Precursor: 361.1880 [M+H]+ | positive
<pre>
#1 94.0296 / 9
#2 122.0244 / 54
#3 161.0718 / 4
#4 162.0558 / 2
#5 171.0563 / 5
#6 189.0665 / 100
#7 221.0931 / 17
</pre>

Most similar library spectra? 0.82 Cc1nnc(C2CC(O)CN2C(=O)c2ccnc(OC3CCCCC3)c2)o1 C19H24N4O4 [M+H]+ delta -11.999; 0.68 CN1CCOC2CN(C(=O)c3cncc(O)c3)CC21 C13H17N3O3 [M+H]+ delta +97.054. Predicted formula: C18H24N4O4. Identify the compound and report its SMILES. CCC(C)Oc1cc(C(=O)N2CC(OC)CC2c2nnc(C)o2)ccn1. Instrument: Bruker timsTOF Pro 2. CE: 40 eV. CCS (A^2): 184.4.
